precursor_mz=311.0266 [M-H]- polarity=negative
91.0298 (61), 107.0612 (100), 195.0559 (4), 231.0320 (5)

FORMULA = C13H13ClN2O3S
PRECURSOR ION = C13H12ClN2O3S-
FRAGMENTS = 107.0612 C6H7N2-, 91.0298 C5H3N2-
RDBE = 8
NAME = 5-chloro-2-methoxy-N-(6-methylpyridin-2-yl)benzene-1-sulfonamide
SMILES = COc1ccc(Cl)cc1S(=O)(=O)Nc1cccc(C)n1
INSTRUMENT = Bruker timsTOF Pro 2
COLLISION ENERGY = 60 eV
CCS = 164.2
